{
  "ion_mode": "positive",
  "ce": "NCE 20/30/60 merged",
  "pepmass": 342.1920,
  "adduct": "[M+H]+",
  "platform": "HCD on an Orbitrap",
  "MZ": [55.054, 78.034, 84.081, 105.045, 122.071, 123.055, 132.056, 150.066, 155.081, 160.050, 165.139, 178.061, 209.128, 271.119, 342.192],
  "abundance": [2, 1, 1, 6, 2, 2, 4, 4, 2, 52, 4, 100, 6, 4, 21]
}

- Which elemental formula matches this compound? C18H23N5O2
- Resolved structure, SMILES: Cc1ccn2ncc(C(=O)N3CCCC(C(=O)NCC4CC4)C3)c2n1
